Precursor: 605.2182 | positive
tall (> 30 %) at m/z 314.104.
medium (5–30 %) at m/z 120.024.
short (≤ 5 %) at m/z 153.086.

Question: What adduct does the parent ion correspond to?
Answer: [2M+Na]+
Question: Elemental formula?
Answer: C13H14FN5O2
Question: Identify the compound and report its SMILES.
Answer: O=C(NCC1CCOC1c1ncn[nH]1)c1ncccc1F
Question: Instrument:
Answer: Bruker timsTOF Pro 2
Question: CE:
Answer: 60 eV
Question: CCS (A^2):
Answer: 223.7
